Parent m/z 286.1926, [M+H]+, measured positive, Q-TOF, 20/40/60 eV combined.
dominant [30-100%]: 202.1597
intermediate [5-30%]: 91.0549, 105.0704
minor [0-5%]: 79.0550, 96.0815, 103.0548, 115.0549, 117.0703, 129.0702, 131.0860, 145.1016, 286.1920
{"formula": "C17H23N3O", "rdbe": "8", "name": "4-methyl-1-[(3-methyl-1,2,4-oxadiazol-5-yl)methyl]-4-phenylazepane", "smiles": "C1CCC(C)(c2ccccc2)CCN1Cc1nc(C)no1"}
